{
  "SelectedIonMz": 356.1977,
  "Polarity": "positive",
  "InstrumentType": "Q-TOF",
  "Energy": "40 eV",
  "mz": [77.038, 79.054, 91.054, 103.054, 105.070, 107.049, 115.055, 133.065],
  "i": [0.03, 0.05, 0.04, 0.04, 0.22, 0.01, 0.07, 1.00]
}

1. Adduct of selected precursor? [M+H]+
2. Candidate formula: C20H25N3O3
3. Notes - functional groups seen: amide; alcohol; benzene ring
4. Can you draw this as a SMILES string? CCc1ccccc1C(=O)NCC1CC(c2nc(C3CC3)no2)CC1O
